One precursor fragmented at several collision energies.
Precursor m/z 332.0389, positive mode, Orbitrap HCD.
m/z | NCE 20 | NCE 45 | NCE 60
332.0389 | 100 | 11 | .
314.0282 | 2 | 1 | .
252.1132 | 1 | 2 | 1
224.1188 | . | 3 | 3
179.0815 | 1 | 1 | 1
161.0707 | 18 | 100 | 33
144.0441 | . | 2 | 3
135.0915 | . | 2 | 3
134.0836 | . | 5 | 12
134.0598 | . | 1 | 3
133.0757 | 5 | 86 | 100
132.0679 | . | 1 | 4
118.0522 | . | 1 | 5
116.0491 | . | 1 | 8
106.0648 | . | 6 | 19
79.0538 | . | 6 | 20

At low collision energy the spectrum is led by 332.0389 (C15H15BrN3O+); at high energy, 133.0757 (C8H9N2+) takes over.
Which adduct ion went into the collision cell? [M+H]+. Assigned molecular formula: C15H14BrN3O. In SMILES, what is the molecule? O=C(Nc1ccccc1Br)c1ncnc2c1CCCC2.
